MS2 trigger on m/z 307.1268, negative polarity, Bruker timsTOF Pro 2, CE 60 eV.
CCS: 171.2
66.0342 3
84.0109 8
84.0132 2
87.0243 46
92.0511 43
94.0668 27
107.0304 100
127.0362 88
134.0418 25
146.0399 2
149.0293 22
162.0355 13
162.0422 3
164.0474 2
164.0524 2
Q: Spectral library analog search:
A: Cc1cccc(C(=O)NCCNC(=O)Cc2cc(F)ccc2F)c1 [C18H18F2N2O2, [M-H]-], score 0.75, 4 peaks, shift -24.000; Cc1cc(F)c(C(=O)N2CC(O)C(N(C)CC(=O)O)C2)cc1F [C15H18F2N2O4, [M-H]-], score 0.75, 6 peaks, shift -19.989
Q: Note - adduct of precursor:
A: [M-H]-
Q: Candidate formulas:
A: C16H18F2N2O2 (+1.4 ppm), C11H16N8O3 (-1.5 ppm), C13H22ClF5 (+3.4 ppm); 31 CHNOPSFCl formulas within 10 ppm
Q: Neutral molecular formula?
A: C16H18F2N2O2
Q: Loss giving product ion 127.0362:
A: C9H12N2O2
Q: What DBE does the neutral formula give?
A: 8
Q: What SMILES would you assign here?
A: N#CC1(C(=O)NCC(O)Cc2ccc(F)cc2F)CCCC1
